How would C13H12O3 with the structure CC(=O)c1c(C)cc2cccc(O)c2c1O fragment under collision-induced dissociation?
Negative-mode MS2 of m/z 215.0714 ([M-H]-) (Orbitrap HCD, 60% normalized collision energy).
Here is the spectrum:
* 59.0133 2
* 144.0574 36 = C10H8O-
* 158.0367 3 = C10H6O2-
* 172.0523 100 = C11H8O2-
* 173.0600 84 = C11H9O2-
* 215.0705 20 = C13H11O3-
